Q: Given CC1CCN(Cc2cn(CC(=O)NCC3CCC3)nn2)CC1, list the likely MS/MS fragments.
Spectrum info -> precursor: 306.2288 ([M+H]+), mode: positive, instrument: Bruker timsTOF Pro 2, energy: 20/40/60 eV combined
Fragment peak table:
m/e: 110.0973 112.1131 126.0923 126.1285 136.1131 151.1240 152.1314 165.1395 181.1342 193.1344 278.2232 306.2293
RelativeIntensity: 51 492 43 46 123 179 83 462 52 40 401 1000
label: [C7H12N+] [C7H14N+] [C7H12NO+] - - - - - - - - [C16H28N5O+]
CCS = 186.2
